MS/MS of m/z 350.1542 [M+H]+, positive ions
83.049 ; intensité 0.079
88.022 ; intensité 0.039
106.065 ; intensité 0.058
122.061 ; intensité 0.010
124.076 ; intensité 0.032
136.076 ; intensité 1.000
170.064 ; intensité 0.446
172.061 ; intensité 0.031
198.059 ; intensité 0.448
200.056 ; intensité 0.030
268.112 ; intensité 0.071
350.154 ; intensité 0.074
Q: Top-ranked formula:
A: C17H23N3O3S
Q: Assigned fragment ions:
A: 198.059 C9H12NO2S+; 170.064 C8H12NOS+; 136.076 C8H10NO+
Q: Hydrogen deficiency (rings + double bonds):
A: 8
Q: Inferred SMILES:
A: COc1nc(C)ccc1CNC(=O)C1CSCN1C(=O)C1CCC1
Q: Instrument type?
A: Bruker timsTOF Pro 2
Q: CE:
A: 20 eV
Q: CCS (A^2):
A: 177.2
